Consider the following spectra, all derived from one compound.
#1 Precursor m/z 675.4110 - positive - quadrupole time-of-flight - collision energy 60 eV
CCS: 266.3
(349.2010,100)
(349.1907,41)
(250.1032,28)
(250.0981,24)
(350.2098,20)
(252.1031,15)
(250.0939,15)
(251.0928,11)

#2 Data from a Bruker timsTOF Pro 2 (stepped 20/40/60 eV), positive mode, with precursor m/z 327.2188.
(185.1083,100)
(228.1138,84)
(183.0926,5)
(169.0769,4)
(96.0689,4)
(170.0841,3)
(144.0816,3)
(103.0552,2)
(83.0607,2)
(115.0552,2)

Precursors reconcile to 326.2109 from 675.4110 as [2M+Na]+, 326.2115 from 327.2188 as [M+H]+.
Formula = C19H26N4O
Fragments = from the [M+H]+ precursor, 228.1138 C13H14N3O+; 185.1083 C12H13N2+; 183.0926 C12H11N2+; 169.0769 C11H9N2+; 96.0689 C5H8N2+
Smiles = CN(CC1CCC1)C(=O)NC(Cc1nccn1C)c1ccccc1
